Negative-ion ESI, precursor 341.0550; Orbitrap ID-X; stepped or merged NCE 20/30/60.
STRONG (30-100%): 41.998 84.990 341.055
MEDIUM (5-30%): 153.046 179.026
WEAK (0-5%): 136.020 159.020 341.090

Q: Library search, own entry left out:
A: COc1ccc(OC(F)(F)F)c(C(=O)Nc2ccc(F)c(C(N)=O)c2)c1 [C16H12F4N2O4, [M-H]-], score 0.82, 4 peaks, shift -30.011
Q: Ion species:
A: [M-H]-
Q: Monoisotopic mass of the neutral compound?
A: 342.0628
Q: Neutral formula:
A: C15H10F4N2O3
Q: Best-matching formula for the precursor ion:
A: C15H9F4N2O3-
Q: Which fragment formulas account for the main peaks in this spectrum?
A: 179.026 C8H4FN2O2-, 84.990 CF3O-, 41.998 CNO-
Q: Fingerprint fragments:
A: 41.998 = cyanate
Q: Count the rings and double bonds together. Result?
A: 10
Q: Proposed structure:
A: NC(=O)c1cc(NC(=O)c2ccccc2OC(F)(F)F)ccc1F
